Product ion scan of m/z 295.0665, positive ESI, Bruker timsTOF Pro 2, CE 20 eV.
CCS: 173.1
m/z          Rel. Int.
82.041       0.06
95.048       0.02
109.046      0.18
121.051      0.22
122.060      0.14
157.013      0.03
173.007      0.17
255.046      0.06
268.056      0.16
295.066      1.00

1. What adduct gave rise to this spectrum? [M+H]+
2. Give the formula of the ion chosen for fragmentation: C12H12FN4O2S+
3. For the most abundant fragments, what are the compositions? 268.056 C11H11FN3O2S+; 255.046 C10H10FN3O2S+; 173.007 C7H6FO2S+; 109.046 C7H6F+
4. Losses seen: CHN (hydrogen cyanide) to 268.056
5. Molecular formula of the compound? C12H11FN4O2S
6. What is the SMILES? Cc1cc(F)cc(S(=O)(=O)Nc2cnn(CC#N)c2)c1
